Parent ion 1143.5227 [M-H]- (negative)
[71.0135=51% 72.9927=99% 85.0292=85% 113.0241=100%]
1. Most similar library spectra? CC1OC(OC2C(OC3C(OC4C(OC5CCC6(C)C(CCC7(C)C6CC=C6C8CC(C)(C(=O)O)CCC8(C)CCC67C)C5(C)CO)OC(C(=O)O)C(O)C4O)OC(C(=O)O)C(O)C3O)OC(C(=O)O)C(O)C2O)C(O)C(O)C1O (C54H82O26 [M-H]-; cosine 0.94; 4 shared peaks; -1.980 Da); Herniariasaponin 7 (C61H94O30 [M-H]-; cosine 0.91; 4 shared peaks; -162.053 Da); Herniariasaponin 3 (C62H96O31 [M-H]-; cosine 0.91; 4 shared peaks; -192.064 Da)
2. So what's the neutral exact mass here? 1144.5302
3. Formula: C55H84O25
4. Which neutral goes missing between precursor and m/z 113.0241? C50H78O22
5. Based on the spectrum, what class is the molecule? Prenol lipids / Terpene glycosides
6. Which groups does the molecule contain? carboxylic acid; ester; alcohol; glycoside
7. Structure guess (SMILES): CC(=O)OC1C(C)OC(OC(=O)C23CCC(C)(C)CC2C2=CCC4C5(C)CC(O)C(OC6OC(C(=O)O)C(O)C(O)C6O)C(C)(C(=O)O)C5CCC4(C)C2(C)CC3)C(OC2OC(C)C(O)C(O)C2O)C1OC1OCC(O)(CO)C1O
8. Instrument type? Orbitrap ID-X
9. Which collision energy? NCE 60
